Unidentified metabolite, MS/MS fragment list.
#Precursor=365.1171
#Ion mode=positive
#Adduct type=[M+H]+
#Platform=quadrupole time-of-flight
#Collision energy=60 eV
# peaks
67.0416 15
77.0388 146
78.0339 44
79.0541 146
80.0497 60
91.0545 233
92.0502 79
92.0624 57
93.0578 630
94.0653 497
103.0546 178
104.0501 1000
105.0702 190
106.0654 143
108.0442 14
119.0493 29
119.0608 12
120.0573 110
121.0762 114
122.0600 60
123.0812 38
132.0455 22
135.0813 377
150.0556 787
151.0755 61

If [M+H]+ is correct, the neutral compound is 365.1171 - 1.0073 = 364.1098 Da.
Of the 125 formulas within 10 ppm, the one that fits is C17H20N2O5S (+1.5 ppm, RDBE 9).
Assigned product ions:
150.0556 C8H8NO2+, loss of C9H13NO3S
135.0813 C9H11O+, loss of C8H10N2O4S
105.0702 C8H9+, loss of C9H12N2O5S
104.0501 C7H6N+, loss of C10H15NO5S
103.0546 C8H7+, loss of C9H14N2O5S
94.0653 C6H8N+, loss of C11H13NO5S
93.0578 C6H7N+, loss of C11H14NO5S
91.0545 C7H7+, loss of C10H14N2O5S
77.0388 C6H5+, loss of C11H16N2O5S; phenyl
Pretty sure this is COc1cc(C)c(S(=O)(=O)NC(Cc2ccncc2)C(=O)O)cc1C - formula checks out as C17H20N2O5S.
